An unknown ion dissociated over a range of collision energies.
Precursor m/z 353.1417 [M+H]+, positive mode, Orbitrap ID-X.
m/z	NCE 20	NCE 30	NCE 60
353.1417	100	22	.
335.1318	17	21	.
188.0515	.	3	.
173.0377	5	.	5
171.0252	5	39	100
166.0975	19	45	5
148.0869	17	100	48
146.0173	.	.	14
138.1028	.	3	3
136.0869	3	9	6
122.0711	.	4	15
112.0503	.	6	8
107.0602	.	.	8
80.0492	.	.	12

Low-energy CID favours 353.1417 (C16H19F2N4O3+), whereas high-energy CID favours 171.0252 (C8H5F2O2+).
Q: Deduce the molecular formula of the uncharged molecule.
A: C16H18F2N4O3
Q: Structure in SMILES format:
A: COc1ccc(F)c(C(=O)NCC2CCC(c3n[nH]c(C)n3)O2)c1F
